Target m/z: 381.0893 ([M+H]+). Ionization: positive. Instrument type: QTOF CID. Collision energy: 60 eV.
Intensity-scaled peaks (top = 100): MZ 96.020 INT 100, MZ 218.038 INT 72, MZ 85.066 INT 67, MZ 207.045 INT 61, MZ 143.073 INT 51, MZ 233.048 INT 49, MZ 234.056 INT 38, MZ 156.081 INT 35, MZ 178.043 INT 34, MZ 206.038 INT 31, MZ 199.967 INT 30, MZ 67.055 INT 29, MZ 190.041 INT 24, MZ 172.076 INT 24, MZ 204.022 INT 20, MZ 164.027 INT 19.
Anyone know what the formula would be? C17H18Cl2N4O2
Deduced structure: O=C(c1cn(C2CCOCC2)nn1)N1CCCc2c(Cl)cc(Cl)cc21
